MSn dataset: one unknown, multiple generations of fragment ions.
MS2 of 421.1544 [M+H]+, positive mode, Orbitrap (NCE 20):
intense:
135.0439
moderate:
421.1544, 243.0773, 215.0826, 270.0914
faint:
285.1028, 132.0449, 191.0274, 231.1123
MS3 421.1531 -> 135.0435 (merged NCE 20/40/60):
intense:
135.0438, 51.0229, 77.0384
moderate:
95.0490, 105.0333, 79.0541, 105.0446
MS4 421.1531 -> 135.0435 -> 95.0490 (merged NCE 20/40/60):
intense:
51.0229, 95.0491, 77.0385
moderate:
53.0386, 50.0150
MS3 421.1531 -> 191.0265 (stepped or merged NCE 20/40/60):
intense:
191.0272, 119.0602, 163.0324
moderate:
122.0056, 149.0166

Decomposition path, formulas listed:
C19H25N4O5S+ -(C11H18N4O3S)-> C8H7O2+ -(C2O)-> C6H7O+
Formula: C19H24N4O5S
Smiles: CCn1cnc(S(=O)(=O)N2CCC(C(=O)NCc3ccc4c(c3)OCO4)CC2)c1
Name: N-[(2H-1,3-BENZODIOXOL-5-YL)METHYL]-1-[(1-ETHYL-1H-IMIDAZOL-4-YL)SULFONYL]PIPERIDINE-4-CARBOXAMIDE
